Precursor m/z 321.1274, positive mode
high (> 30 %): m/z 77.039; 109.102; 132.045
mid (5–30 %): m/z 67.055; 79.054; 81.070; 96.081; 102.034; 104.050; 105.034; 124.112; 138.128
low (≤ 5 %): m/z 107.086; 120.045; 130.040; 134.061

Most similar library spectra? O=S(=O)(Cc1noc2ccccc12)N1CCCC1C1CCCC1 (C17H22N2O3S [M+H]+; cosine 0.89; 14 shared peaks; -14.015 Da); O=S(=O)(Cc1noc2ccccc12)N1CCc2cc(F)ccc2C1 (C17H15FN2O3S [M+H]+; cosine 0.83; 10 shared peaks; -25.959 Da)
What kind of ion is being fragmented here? [M+H]+
Suggest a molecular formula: C16H20N2O3S
Formula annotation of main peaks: 132.045 C8H6NO+; 109.102 C8H13+; 77.039 C6H5+
Going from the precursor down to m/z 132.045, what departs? C8H15NO2S
Any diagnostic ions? 77.039 = phenyl
Groups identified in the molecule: sulfonamide, benzene ring, pyrrolidine
Tentative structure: O=S(=O)(Cc1noc2ccccc12)N1CCCC1C1CCC1
MS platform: Bruker timsTOF Pro 2
Collision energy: 40 eV
CCS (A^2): 169.1
